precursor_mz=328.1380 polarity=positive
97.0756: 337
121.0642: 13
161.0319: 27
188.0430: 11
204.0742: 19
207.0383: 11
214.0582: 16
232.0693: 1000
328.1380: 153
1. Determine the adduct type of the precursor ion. [M+H]+
2. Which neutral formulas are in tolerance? C14H16F3N5O (+0.1 ppm), C9H22FN7OS2 (-1.2 ppm), C17H15F2N5 (+3.6 ppm), C11H17N7O5 (+4.9 ppm); 22 CHNOPSFCl formulas within 5 ppm
3. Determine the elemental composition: C14H16F3N5O
4. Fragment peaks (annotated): 232.0693 C9H9F3N3O+; 97.0756 C5H9N2+
5. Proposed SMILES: Cc1cc(C)n(CCNC(=O)c2cc(C(F)(F)F)nc(C)n2)n1
6. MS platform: Orbitrap ID-X
7. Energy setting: NCE 30%
